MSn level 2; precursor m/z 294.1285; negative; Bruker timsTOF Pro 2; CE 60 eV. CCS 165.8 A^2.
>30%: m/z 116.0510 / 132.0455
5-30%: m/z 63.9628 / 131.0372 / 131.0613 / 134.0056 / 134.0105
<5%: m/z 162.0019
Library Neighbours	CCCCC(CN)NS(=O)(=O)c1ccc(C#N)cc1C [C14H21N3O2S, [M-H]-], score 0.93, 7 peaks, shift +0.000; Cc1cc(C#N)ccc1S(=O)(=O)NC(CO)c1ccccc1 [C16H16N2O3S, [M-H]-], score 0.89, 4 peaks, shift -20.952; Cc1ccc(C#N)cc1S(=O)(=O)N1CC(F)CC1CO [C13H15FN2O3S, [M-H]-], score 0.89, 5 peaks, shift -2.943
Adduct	[M-H]-
Candidate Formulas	C12H15F2N7 (+0.3 ppm), C14H21N3O2S (+1.1 ppm), C15H22NO3P (+6.9 ppm); 23 CHNOPSFCl formulas within 10 ppm
Formula	C14H21N3O2S
Fragments	162.0019 C8H4NOS-; 134.0056 C7H4NS-; 116.0510 C8H6N-; 63.9628 O2S-
Smiles	CCC(CC)(CN)NS(=O)(=O)c1ccc(C#N)cc1C
